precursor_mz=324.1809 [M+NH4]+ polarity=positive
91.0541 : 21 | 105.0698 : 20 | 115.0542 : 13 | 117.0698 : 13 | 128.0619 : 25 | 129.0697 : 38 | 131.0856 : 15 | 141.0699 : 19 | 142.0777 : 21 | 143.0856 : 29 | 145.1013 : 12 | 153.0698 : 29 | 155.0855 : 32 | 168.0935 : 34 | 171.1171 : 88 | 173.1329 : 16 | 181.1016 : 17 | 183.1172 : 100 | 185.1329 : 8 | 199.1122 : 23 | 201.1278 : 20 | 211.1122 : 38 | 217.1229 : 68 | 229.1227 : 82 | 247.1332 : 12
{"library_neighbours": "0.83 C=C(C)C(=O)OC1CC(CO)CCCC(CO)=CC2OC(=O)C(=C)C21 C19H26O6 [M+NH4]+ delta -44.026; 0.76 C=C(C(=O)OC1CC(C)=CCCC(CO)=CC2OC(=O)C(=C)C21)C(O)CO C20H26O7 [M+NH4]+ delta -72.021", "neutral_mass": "306.1467", "candidate_formulas": "C10H22N6O3S (-1.1 ppm), C17H22O5 (+1.1 ppm), C15H24F2O2S (+1.9 ppm); 14 CHNOPSFCl formulas within 5 ppm", "formula": "C17H22O5", "rdbe": "7", "np_class": "Terpenoids > Sesquiterpenoids > Germacrane sesquiterpenoids", "smiles": "C=C1C(=O)OC2C=C(COC(C)=O)CCC=C(CO)CCC12", "name": "Perymeniolide", "reported_from": "Perymenium mendezii, Dicoma tomentosa, Dicoma schinzii, among others", "instrument": "Orbitrap ID-X", "collision_energy": "merged NCE 15/20/60"}
